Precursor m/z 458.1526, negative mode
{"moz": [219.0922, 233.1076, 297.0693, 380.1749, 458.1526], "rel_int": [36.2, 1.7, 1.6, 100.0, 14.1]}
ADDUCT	[M-H]-
CANDIDATE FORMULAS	C13H29F3N3O9P (+1.1 ppm), C22H21N9OS (+2.0 ppm), C23H26ClF4NO2 (+2.3 ppm), C26H25N3O3S (-3.9 ppm), C15H30FN5O6S2 (-5.0 ppm); 120 CHNOPSFCl formulas within 5 ppm
FORMULA	C26H25N3O3S
CLASS	Quinolines and derivatives / Phenylquinolines
NAME	Pavinetant
SMILES	CCC(NC(=O)c1c(NS(C)(=O)=O)c(-c2ccccc2)nc2ccccc12)c1ccccc1
INSTRUMENT	Orbitrap ID-X
COLLISION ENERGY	NCE 30%
